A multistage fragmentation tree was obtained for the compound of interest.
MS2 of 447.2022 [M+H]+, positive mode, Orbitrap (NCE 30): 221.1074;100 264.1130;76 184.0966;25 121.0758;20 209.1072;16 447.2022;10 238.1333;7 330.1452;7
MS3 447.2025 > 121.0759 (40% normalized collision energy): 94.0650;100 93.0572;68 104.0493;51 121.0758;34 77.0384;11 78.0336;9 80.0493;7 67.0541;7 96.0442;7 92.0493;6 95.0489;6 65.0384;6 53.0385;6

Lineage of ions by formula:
C25H27N4O4+ -(C18H18N2O4)-> C7H9N2+
formula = C25H26N4O4
smiles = COc1cc(NC(=O)NCC(c2cccnc2)c2c[nH]c3ccccc23)cc(OC)c1OC
name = 1-[2-(1H-INDOL-3-YL)-2-(PYRIDIN-3-YL)ETHYL]-3-(3,4,5-TRIMETHOXYPHENYL)UREA
